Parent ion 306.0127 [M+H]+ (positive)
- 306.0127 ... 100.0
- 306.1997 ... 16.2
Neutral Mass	305.0051
Formula	C14H12BrNO2
Instrument	Orbitrap ID-X
Collision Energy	20% (normalized)
